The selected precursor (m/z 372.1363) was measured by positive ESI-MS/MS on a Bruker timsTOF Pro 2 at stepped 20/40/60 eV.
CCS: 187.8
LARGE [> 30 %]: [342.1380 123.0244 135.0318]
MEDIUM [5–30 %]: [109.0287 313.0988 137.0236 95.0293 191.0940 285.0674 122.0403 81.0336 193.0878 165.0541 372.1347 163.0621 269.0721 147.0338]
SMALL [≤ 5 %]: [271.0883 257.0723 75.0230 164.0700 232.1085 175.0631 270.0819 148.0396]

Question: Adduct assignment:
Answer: [M+H]+
Question: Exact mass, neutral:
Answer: 371.1281
Question: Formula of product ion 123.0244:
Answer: C7H4FO+
Question: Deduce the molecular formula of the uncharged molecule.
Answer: C19H18FN3O4
Question: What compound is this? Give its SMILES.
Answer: CCOc1ccc(-c2nonc2NC(=O)c2ccccc2F)cc1OCC
